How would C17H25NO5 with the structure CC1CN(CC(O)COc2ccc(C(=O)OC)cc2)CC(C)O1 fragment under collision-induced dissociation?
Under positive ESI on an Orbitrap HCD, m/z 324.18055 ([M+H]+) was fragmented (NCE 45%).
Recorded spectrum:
+++, 30-100% | 70.06481 [C4H8N+] / 98.09612 [C6H12N+] / 128.10671 [C7H14NO+]
++, 5-30% | 72.08040 [C4H10N+] / 114.09102 [C6H12NO+] / 130.12229 [C7H16NO+] / 154.12236 [C9H16NO+] / 324.18072 [C17H26NO5+]
